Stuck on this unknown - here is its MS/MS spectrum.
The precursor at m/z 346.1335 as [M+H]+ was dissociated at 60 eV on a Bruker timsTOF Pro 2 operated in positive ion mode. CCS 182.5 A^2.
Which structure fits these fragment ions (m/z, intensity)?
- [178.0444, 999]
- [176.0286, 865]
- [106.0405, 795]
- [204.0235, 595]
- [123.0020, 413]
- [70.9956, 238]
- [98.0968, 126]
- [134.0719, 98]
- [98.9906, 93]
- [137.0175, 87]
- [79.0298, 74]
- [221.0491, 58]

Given [M+H]+, one obtains M = 346.1335 - 1.0073 = 345.1262 Da.
For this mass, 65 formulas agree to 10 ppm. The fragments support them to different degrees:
C16H19N5O2S +0.8 ppm, 100%
C15H21ClFN3O3 +2.0 ppm, 91%
C14H21FN3O4P +2.5 ppm, 93%
C13H20FN5O3S -2.5 ppm, 87%
C11H20ClN9S +3.3 ppm, 100%
Peak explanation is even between C16H19N5O2S and C11H20ClN9S. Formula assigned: C16H19N5O2S (+0.8 ppm, RDBE 10).
Sub-formulas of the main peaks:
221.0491 C9H9N4OS+, loss of C7H11NO
204.0235 C9H6N3OS+, loss of C7H14N2O
178.0444 C8H8N3S+, loss of C8H12N2O2
176.0286 C8H6N3S+, loss of C8H14N2O2
123.0020 C5H3N2S+, loss of C11H17N3O2
98.0968 C6H12N+, loss of C10H8N4O2S
79.0298 C4H3N2+, loss of C12H17N3O2S
Bond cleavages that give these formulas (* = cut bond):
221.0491 *NC(=O)c1sc(-c2ncccn2)nc1C
204.0235 *C(=O)c1sc(-c2ncccn2)nc1C
178.0444 *c1sc(-c2ncccn2)nc1C
176.0286 *c1sc(-c2ncccn2)nc1C
In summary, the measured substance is Cc1nc(-c2ncccn2)sc1C(=O)NC1(C(N)=O)CCCCC1, of composition C16H19N5O2S.
